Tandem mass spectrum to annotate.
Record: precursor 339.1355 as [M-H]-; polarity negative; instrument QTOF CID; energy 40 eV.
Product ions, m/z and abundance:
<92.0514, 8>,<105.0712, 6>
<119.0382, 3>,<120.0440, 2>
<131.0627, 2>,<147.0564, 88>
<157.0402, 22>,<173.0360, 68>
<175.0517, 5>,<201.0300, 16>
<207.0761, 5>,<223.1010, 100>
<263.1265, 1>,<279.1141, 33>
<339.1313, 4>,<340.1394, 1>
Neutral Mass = 340.1423
Precursor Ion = C19H19N2O4-
Fragments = 223.1010 C15H13NO-, 173.0360 C9H5N2O2-, 147.0564 C8H7N2O-
Formula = C19H20N2O4
Rdbe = 11
Groups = ester; amide; methoxy; benzene ring
Smiles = COC(=O)CNC(=O)c1ccc(NC(=O)c2c(C)cccc2C)cc1
